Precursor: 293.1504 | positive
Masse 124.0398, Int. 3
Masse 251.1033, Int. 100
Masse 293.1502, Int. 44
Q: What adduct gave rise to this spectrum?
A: [M+H]+
Q: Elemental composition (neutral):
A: C15H20N2O4
Q: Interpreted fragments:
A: 251.1033 C12H15N2O4+, 124.0398 C6H6NO2+
Q: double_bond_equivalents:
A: 7
Q: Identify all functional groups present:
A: carboxylic acid, amide, pyridine, piperidine
Q: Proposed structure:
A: CC(C)Oc1cncc(C(=O)N2CCC(C(=O)O)CC2)c1
Q: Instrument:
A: Bruker timsTOF Pro 2
Q: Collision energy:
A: 20 eV
Q: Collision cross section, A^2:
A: 175.1
